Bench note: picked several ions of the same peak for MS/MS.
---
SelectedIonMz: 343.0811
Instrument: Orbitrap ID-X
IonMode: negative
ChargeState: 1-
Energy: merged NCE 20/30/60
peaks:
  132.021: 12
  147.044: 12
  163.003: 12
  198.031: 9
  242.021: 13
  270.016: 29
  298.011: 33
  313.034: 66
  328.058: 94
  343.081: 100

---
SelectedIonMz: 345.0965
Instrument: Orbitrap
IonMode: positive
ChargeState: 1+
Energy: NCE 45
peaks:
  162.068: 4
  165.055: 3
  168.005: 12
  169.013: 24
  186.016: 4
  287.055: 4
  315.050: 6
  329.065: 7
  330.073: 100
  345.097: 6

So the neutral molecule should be 344.0884 from 343.0811 as [M-H]-; 344.0892 from 345.0965 as [M+H]+.
Formula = C18H16O7
Fragments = from the [M-H]- precursor, 328.058 C17H12O7-, 313.034 C16H9O7-, 163.003 C8H3O4-, 147.044 C9H7O2-, 132.021 C8H4O2-
Class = Phenylpropanoids and polyketides > Flavonoids > O-methylated flavonoids
Smiles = COc1ccc(-c2cc(=O)c3c(O)c(OC)c(O)cc3o2)cc1OC
Name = Eupatilin
